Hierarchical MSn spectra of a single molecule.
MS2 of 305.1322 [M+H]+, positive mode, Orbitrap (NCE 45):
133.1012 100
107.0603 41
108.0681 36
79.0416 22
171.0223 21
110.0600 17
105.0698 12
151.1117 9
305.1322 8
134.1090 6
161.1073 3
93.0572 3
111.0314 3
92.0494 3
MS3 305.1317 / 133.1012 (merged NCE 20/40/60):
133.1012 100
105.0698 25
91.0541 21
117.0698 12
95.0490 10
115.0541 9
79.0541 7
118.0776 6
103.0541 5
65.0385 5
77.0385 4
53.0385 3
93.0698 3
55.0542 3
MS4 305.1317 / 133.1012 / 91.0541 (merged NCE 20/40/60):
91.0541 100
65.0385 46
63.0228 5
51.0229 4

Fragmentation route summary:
C16H21N2O2S+, minus C6H8N2O2S gives C10H13+, minus C3H6 gives C7H7+
formula	C16H20N2O2S
smiles	c1ccc(CNS(=O)(=O)c2c(C)c(C)cc(C)c2C)nc1
